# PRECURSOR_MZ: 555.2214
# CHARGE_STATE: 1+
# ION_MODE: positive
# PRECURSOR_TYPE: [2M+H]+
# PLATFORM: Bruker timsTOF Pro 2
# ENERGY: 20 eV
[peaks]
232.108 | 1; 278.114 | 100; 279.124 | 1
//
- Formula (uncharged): C13H15N3O4
- Elucidated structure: c1(NC(=O)c2coc(C)c2)cnn(C(C)(C)C(=O)O)c1
